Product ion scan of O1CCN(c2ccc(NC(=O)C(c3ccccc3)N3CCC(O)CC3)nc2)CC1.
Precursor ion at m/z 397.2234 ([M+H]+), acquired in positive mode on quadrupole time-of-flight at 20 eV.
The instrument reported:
less abundant [5-30%] | 190.1232 [C12H16NO+],268.1450 [C16H18N3O+]
abundant [above 30% of base peak] | 296.1401 [C17H18N3O2+],397.2242 [C22H29N4O3+]
Ion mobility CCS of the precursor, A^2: 204.8
